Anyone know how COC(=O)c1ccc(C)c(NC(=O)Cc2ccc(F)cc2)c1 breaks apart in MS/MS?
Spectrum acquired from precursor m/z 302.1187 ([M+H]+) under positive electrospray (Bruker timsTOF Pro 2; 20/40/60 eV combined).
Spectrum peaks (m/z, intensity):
dominant, > 30 % at m/z 109.0455 [C7H6F+]	270.0929 [C16H13FNO2+].
intermediate, 5–30 % at m/z 83.0294	106.0659	107.0733 [C7H9N+]	198.0723 [C13H9FN+]	199.0794 [C13H10FN+].
minor, ≤ 5 % at m/z 146.0603 [C9H8NO+].
